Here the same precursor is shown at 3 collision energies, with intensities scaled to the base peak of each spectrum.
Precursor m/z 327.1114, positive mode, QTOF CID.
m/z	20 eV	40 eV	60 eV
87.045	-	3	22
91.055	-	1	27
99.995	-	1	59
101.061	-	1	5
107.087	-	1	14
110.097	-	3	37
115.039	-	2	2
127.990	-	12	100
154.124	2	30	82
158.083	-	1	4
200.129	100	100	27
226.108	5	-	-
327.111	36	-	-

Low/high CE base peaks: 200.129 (C10H18NO3+) / 127.990 (C5H3ClNO+).
ADDUCT	[M+H]+
FRAGMENTS	200.129 C10H18NO3+, 154.124 C9H16NO+, 127.990 C5H3ClNO+, 110.097 C7H12N+, 107.087 C8H11+, 99.995 C4H3ClN+, 91.055 C7H7+, 87.045 C4H7O2+
FORMULA	C15H19ClN2O4
SMILES	O=C(O)C1CCC(C2CCN(C(=O)c3cc(Cl)c[nH]3)CC2)O1
NAME	(2R,5S)-5-[1-(4-chloro-1H-pyrrole-2-carbonyl)piperidin-4-yl]oxolane-2-carboxylic acid
